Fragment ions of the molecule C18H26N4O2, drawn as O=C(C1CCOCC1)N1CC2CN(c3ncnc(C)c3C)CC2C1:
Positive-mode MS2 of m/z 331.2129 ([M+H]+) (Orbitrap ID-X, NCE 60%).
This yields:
331.213:105 219.161:999 176.118:75 136.087:90 111.091:77 109.076:546 85.064:278 67.054:484 57.070:265 55.054:87 44.049:150 43.018:177
